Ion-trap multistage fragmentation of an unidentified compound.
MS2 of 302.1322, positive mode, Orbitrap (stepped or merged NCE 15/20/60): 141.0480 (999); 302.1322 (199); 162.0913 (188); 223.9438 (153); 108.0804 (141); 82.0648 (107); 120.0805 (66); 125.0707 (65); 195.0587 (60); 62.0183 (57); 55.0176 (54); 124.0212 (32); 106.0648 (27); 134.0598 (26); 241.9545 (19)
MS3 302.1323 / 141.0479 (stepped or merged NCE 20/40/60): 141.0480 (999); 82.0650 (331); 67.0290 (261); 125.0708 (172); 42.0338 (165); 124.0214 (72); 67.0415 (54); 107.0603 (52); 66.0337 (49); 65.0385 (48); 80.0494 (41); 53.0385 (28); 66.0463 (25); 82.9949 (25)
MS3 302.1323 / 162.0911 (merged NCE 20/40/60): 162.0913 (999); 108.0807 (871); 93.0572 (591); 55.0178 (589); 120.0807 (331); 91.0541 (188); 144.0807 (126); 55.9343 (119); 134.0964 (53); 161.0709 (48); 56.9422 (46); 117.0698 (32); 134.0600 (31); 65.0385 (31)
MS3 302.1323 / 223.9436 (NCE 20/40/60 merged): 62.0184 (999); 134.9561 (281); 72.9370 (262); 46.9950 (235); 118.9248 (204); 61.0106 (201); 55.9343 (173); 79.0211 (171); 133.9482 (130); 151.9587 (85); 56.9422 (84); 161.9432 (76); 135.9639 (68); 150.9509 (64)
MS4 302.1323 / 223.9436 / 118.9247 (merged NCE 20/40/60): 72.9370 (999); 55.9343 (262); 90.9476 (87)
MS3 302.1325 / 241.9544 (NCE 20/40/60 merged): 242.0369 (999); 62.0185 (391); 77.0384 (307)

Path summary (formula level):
C16H20N3OS+, minus C10H11NO gives C6H9N2S+
C16H20N3OS+, minus C6H8N2S gives C10H12NO+
Adduct	[M+H]+
Formula	C16H19N3OS
Smiles	Cc1cccc(NC(=O)CCSc2nc(C)cc(C)n2)c1
